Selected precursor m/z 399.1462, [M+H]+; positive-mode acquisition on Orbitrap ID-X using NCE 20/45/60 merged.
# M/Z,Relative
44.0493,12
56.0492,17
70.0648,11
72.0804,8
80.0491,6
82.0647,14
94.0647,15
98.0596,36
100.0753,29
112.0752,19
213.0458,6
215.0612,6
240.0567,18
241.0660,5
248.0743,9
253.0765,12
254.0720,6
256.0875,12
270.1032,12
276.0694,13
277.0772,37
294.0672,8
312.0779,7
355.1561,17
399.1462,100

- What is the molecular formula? C20H19FN4O4
- Assigned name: Finafloxacin
- Translate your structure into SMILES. N#Cc1c(N2CC3NCCOC3C2)c(F)cc2c(=O)c(C(=O)O)cn(C3CC3)c12
